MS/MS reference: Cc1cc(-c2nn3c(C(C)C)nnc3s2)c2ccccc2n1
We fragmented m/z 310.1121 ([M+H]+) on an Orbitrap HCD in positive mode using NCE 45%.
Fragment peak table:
large:
169.0761	182.0714	187.0451	198.0247
medium:
115.0543	142.0652 [C10H8N+]	155.0604	173.0712	186.0373	200.0404	209.0823	212.0404	310.1122 [C16H16N5S+]
small:
183.0794	213.0482
